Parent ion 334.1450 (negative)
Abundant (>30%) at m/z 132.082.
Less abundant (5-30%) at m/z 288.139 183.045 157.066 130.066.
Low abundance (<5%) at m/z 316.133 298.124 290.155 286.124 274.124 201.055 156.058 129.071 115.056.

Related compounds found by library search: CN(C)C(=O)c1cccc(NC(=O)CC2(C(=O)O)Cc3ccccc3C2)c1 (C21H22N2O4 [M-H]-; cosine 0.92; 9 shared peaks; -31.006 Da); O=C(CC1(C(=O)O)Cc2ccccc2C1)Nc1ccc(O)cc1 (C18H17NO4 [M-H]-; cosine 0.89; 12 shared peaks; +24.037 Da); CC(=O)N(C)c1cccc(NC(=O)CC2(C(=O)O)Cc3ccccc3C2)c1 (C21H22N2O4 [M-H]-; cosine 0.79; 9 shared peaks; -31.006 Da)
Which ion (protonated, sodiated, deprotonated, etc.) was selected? [M-H]-
If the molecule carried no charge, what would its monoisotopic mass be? 335.1521
Which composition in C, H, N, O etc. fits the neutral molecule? C21H21NO3
For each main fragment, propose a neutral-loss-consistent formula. 288.139 C20H18NO-, 183.045 C12H7O2-, 157.066 C11H9O-, 132.082 C9H10N-, 130.066 C9H8N-
Substructures: carboxylic acid, amide, benzene ring
Structure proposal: O=C(CC1(C(=O)O)Cc2ccccc2C1)Nc1ccc2c(c1)CCC2
Instrument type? Bruker timsTOF Pro 2
Which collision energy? 40 eV
Collision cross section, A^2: 189.6
